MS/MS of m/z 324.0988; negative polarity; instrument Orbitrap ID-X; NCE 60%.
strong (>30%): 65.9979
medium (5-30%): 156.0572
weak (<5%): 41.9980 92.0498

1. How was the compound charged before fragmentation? [M-H]-
2. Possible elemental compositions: C15H17F2N3OS (+0.1 ppm), C17H15N3O4 (-0.6 ppm), C10H20F4NO4P (-1.6 ppm), C9H20Cl2F3N5 (+4.0 ppm), C8H14F3N9S (+4.9 ppm); 30 CHNOPSFCl formulas within 5 ppm
3. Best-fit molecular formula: C17H15N3O4
4. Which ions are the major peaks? 65.9979 C3NO-, 41.9980 CNO-
5. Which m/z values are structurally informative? 41.9980 = cyanate
6. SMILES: CCOC(=O)c1ccc(-c2ccc(C=NNC(=O)CC#N)o2)cc1
